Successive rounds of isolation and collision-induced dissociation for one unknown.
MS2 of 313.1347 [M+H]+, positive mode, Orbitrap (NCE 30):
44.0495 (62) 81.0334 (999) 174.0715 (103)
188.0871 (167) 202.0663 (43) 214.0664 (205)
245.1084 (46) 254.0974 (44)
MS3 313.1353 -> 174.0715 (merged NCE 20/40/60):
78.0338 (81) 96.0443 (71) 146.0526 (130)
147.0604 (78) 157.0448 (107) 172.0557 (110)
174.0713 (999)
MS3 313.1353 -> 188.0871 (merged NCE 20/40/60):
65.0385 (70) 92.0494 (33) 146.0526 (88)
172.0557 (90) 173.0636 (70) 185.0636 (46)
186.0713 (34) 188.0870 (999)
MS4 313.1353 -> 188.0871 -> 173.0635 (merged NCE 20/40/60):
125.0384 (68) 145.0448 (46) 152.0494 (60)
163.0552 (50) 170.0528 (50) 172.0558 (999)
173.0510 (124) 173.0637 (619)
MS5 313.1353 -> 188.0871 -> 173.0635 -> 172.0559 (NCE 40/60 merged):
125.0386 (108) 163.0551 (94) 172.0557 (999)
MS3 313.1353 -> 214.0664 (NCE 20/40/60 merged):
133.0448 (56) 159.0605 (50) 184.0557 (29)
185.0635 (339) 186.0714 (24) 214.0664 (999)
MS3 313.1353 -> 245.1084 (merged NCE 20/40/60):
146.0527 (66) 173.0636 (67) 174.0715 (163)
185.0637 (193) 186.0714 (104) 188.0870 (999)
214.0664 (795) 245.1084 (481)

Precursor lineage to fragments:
C18H18FN2O2+ -(C7H9NO2)-> C11H9FN+
C18H18FN2O2+ -(C5H9NO)-> C13H9FNO+
C18H18FN2O2+ -(C4H4O)-> C14H14FN2O+
1. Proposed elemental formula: C18H17FN2O2
2. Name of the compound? 2-[1-(4-FLUOROPHENYL)-1H-PYRROL-2-YL]-N-[(FURAN-2-YL)METHYL]-N-METHYLACETAMIDE
3. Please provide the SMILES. CN(Cc1ccco1)C(=O)Cc1cccn1-c1ccc(F)cc1
